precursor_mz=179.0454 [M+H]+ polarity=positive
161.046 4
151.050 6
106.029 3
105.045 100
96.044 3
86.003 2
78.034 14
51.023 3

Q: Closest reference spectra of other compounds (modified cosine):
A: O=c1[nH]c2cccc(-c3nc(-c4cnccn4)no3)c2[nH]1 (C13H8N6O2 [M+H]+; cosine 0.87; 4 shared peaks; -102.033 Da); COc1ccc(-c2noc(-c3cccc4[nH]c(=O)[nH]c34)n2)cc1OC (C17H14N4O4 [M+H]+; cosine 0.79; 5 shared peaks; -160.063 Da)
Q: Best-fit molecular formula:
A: C8H6N2O3
Q: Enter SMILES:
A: [nH]1c(=O)[nH]c2cccc(C(=O)O)c12
Q: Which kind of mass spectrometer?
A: Orbitrap ID-X
Q: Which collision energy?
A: NCE 60
